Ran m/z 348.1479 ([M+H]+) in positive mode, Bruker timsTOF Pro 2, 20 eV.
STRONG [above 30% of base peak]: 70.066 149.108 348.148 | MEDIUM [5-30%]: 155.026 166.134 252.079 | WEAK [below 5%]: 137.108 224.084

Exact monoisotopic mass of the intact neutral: 347.1401
Which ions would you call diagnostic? 70.066 = pyrrolinium (proline/pyrrolidine immonium)
Top-ranked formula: C18H22ClN3O2
Resolved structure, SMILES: COc1cccc(Cl)c1CC(=O)N1CCCC1c1cn(C)nc1C
Chemical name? 2-(2-chloro-6-methoxyphenyl)-1-[2-(1,3-dimethyl-1H-pyrazol-4-yl)pyrrolidin-1-yl]ethan-1-one
